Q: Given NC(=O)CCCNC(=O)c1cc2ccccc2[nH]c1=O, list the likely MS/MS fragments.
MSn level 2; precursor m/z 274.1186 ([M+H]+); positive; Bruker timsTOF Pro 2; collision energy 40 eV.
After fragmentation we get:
strong (>30%): 116.050 172.040
medium (5-30%): 86.060 128.050 144.045
weak (<5%): 89.039 171.056
